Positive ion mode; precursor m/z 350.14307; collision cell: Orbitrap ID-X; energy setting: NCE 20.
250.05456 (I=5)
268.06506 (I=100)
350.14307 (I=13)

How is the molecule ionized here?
[M+H]+
Possible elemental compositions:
C18H21ClFN3O (+0.2 ppm), C19H19N5S (-0.9 ppm), C10H19F4N5O4 (-4.4 ppm); 29 CHNOPSFCl formulas within 5 ppm
Give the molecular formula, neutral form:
C18H21ClFN3O
MS2 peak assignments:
268.06506 C12H12ClFN3O+; 250.05456 C12H10ClFN3+
Product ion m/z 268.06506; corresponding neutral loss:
C6H10
Give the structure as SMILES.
Cc1cc(NC(=O)Cc2ccc(F)c(Cl)c2)n(C2CCCCC2)n1
